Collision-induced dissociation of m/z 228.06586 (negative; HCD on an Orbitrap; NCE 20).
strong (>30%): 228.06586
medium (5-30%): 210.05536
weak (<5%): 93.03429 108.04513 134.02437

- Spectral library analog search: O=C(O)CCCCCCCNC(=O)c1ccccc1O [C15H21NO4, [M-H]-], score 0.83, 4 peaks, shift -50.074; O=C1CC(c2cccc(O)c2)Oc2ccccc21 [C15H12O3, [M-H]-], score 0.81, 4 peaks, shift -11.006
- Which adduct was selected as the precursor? [M-H]-
- What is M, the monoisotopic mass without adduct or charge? 229.0739
- Candidate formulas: C8H12ClN5O (+0.4 ppm), C7H12N5O2P (+1.2 ppm), C11H13F2NS (-2.4 ppm), C13H11NO3 (-3.3 ppm), C5H13ClFN5O2 (-4.6 ppm); 7 CHNOPSFCl formulas within 5 ppm
- MolecularFormula: C13H11NO3
- Major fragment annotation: 210.05536 C13H8NO2-
- What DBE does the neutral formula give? 9
- Compound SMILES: O=C(Nc1ccc(O)cc1)c1ccccc1O
- Any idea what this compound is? osalmid
